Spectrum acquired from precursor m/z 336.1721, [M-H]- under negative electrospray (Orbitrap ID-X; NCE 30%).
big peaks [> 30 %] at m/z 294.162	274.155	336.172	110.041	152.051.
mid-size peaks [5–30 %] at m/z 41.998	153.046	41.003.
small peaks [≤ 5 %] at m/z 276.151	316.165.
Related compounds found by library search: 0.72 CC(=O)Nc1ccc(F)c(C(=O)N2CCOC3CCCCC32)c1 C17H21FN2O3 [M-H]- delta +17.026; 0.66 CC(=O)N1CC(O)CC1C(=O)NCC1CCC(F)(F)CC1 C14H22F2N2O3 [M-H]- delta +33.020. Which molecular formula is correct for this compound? C17H24FN3O3. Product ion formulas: 294.162 C15H21FN3O2-; 274.155 C15H20N3O2-; 110.041 C6H5FN-; 41.998 CNO-; 41.003 C2HO-. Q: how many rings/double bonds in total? 7. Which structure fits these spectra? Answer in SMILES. C1CN(C(CC)CO)CCN1C(=O)c1cc(NC(C)=O)ccc1F.
